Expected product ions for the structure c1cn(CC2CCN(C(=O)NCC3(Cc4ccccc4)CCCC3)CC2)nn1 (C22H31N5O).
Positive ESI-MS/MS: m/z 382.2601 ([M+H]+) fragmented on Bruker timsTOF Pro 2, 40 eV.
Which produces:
mz,intensity,formula
69.070,23,C5H9+
81.070,42,C6H9+
91.055,86,C7H7+
96.081,56,C6H10N+
97.040,256,C4H5N2O+
98.097,999,C6H12N+
110.097,23,C7H12N+
124.076,32,C7H10NO+
139.123,30,C8H15N2+
165.103,159,C9H13N2O+
167.130,151,C8H15N4+
193.109,88,C9H13N4O+
CCS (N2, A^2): 187.9
